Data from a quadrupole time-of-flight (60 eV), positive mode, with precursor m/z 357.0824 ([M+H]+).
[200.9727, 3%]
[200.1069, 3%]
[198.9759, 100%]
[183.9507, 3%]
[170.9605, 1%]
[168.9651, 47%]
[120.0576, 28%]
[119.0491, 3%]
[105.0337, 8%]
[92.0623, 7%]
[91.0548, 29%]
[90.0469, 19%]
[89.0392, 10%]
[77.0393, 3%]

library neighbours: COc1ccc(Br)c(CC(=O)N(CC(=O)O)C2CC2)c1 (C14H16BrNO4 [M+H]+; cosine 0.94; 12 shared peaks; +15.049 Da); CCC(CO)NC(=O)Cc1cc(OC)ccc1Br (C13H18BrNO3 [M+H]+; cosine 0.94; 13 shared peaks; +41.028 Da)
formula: C15H21BrN2O3
fragments: 198.9759 C8H8BrO+, 168.9651 C7H6Br+, 120.0576 C8H8O+, 105.0337 C7H5O+, 92.0623 C7H8+, 91.0548 C7H7+, 90.0469 C7H6+, 89.0392 C7H5+
groups: amide; alcohol; methoxy; tertiary amine; benzene ring; piperidine; aryl bromide
smiles: COc1ccc(Br)c(CN2CCCC(O)(CC(N)=O)C2)c1
